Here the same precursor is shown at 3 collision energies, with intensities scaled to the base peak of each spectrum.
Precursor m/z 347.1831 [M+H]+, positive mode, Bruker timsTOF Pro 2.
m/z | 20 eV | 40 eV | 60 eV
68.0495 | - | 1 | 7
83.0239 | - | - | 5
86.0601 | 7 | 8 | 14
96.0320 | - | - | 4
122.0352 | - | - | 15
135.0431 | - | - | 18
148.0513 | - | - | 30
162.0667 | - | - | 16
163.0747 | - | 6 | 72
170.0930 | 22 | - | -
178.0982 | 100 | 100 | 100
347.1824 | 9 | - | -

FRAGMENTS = 178.0982 C9H12N3O+; 170.0930 C7H12N3O2+; 162.0667 C8H8N3O+; 148.0513 C7H6N3O+; 122.0352 C5H4N3O+; 86.0601 C4H8NO+
FORMULA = C16H22N6O3
SMILES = Cc1noc(C2CC(O)CN2C(=O)Nc2ccc(C(C)(C)C)nn2)n1
NAME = (2R,4S)-N-(6-tert-butylpyridazin-3-yl)-4-hydroxy-2-(3-methyl-1,2,4-oxadiazol-5-yl)pyrrolidine-1-carboxamide
